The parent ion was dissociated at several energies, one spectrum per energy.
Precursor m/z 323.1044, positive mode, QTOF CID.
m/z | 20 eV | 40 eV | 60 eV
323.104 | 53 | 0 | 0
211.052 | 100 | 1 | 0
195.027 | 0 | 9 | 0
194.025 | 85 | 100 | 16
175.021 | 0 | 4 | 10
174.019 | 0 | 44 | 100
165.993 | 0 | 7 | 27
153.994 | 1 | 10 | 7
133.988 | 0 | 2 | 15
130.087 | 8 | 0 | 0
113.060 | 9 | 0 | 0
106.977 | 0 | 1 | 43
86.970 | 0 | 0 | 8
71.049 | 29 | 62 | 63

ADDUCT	[M+H]+
FRAGMENTS	211.052 C7H10F3N2S+, 194.025 C7H7F3NS+, 165.993 C5H3F3NS+, 153.994 C4H3F3NS+, 71.049 C4H7O+
FORMULA	C13H17F3N2O2S
SMILES	CCC(NC(=O)CC1CCCO1)c1nc(C(F)(F)F)cs1
NAME	2-(oxolan-2-yl)-N-{1-[4-(trifluoromethyl)-1,3-thiazol-2-yl]propyl}acetamide
